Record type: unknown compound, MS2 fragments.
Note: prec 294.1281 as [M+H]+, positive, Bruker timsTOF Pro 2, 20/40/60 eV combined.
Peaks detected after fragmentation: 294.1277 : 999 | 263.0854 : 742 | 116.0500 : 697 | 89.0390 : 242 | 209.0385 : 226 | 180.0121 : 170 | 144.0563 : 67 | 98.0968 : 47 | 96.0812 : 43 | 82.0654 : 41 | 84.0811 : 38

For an [M+H]+ ion, the uncharged species has mass 294.1281 - 1.0073 = 293.1208 Da.
Candidates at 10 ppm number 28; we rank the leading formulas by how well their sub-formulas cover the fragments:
C14H19N3O2S +3.5 ppm, 100%
C12H13F2N7 +2.6 ppm, 93%
C16H20ClNO2 +8.8 ppm, 93%
In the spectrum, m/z 180.0121 is attributed to C8H6NO2S+ from C14H19N3O2S, which C12H13F2N7 cannot reproduce.
C14H19N3O2S (+3.5 ppm, RDBE 7) gives the best fit to the product ions.
Diagnostic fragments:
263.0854 C13H15N2O2S+, loss of methylamine (CH5N)
209.0385 C9H9N2O2S+, loss of C5H11N
180.0121 C8H6NO2S+, loss of C6H14N2
116.0500 C8H6N+, loss of C6H14N2O2S
89.0390 C7H5+, loss of C7H15N3O2S
Confirmed: CNCC1CCCN1S(=O)(=O)c1ccc(C#N)cc1C (C14H19N3O2S).
